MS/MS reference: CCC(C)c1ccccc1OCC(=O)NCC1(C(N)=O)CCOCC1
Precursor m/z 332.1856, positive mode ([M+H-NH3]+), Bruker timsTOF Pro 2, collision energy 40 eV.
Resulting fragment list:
dominant (over 30%) | 162.0557 [C9H8NO2+] 97.0652 [C6H9O+] 121.0652 [C8H9O+] 107.0499 [C7H7O+]
intermediate (5 to 30%) | 91.0547 [C7H7+] 79.0547 [C6H7+] 96.0807 [C6H10N+] 77.0387 [C6H5+] 69.0702 [C5H9+] 134.0606 [C8H8NO+] 135.0809 [C9H11O+] 108.0810 [C7H10N+] 163.1126 [C11H15O+] 82.0654 [C5H8N+]
minor (up to 5%) | 93.0702 [C7H9+] 96.0573 [C6H8O+] 84.0806 [C5H10N+] 164.0710 [C9H10NO2+] 152.0720 [C8H10NO2+] 67.0541 [C5H7+]
CCS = 183.2
